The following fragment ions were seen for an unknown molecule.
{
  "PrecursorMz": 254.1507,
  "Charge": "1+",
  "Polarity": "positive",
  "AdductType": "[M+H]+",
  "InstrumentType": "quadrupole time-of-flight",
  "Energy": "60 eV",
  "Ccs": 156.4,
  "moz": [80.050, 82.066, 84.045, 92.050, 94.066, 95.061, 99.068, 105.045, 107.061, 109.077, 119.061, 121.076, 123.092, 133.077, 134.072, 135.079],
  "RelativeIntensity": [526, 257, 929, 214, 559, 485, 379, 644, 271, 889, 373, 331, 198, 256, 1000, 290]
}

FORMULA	C12H19N3O3
SMILES	CC(C(=O)O)N1CCOC(C)(c2cnn(C)c2)C1
